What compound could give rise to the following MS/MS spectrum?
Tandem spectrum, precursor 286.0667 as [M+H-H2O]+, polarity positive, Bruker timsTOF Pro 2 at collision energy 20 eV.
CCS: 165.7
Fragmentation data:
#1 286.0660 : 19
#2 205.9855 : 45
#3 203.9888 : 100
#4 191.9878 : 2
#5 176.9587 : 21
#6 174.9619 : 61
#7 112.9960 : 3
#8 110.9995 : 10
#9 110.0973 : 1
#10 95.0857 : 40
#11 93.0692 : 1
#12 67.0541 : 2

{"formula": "C13H18ClNO3S", "name": "3-chloro-N-(2-cyclopentyl-2-hydroxyethyl)benzene-1-sulfonamide", "smiles": "OC(CNS(=O)(=O)c1cccc(Cl)c1)C1CCCC1"}
